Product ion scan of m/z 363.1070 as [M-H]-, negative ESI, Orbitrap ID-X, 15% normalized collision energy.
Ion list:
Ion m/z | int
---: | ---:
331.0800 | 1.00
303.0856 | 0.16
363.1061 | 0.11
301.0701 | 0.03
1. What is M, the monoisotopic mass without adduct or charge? 364.1158
2. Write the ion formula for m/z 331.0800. C17H15O7-
3. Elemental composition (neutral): C18H20O8
4. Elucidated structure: COC(=O)CC1CC2(C(=O)c3c(O)cccc3C2(O)C(=O)OC)C(C)O1
